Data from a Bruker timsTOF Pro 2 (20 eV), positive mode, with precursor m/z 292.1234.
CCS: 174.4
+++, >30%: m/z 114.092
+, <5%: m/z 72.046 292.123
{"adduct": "[M+H]+", "formula": "C13H17N5OS", "smiles": "CN(C)C(=O)CCCSc1n[nH]c(-c2cccnc2)n1"}
